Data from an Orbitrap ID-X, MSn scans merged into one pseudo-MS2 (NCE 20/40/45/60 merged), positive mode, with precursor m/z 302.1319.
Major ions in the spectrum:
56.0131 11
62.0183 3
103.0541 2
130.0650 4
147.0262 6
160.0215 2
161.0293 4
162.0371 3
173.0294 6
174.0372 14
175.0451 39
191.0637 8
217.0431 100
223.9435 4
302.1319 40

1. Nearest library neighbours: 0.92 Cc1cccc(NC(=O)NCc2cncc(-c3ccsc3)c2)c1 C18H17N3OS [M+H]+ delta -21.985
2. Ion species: [M+H]+
3. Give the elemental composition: C16H19N3OS
4. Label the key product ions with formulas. 217.0431 C11H9N2OS+; 175.0451 C10H9NS+; 174.0372 C10H8NS+
5. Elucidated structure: O=C(NCc1cncc(-c2cccs2)c1)NC1CCCC1
